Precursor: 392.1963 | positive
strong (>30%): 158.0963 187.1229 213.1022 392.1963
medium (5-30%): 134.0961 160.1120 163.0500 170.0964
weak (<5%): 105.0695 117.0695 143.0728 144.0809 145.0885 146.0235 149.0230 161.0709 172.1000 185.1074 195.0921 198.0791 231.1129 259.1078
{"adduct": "[M+H]+", "formula": "C23H25N3O3", "precursor_ion": "C23H26N3O3+", "fragments": "213.1022 C13H13N2O+, 187.1229 C12H15N2+, 158.0963 C11H12N+", "groups": "ester; urea; benzene ring; indole", "smiles": "CCOC(=O)Cc1ccc(NC(=O)N2CCc3cn(C)c4cccc(c34)C2)cc1", "name": "ETHYL 2-(4-{[(1-METHYL-1,3,4,6-TETRAHYDRO-5H-AZEPINO[5,4,3-CD]INDOL-5-YL)CARBONYL]AMINO}PHENYL)ACETATE", "instrument": "Orbitrap ID-X", "collision_energy": "stepped or merged NCE 20/30/60"}
